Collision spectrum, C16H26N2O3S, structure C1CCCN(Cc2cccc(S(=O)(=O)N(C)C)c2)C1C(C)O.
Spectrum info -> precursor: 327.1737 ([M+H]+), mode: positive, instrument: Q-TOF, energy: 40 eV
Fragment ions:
> 84.0814 5 C5H10N+
> 91.0546 100 C7H7+
> 110.0969 4 C7H12N+
> 112.1127 8 C7H14N+
> 127.0218 3 C6H7OS+
> 128.1077 3 C7H14NO+
> 149.0841 2
> 150.0920 7
> 155.0169 57 C7H7O2S+
> 198.0593 17 C9H12NO2S+
> 201.1522 9 C14H19N+
> 309.1649 17 C16H25N2O2S+
> 327.1745 2 C16H27N2O3S+
